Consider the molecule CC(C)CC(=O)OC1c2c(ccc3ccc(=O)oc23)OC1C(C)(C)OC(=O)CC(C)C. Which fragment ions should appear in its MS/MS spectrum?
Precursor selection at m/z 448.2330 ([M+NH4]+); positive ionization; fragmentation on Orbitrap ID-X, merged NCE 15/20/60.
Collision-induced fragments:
abundant (30-100%): 227.0706
less abundant (5-30%): 199.0395	199.0757	143.0857
low abundance (0-5%): 171.0808	128.0622	159.0443	184.0524
